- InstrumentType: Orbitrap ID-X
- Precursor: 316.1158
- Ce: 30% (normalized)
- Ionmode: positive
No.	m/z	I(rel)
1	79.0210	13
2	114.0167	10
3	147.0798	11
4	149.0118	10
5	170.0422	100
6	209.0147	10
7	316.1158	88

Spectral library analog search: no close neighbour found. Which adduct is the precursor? [M+Na]+. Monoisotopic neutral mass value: 293.1263. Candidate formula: C15H19NO5. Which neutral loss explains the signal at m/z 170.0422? C10H10O. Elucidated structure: COC(=O)COCC(=O)NC1CC(C)Oc2ccccc21.
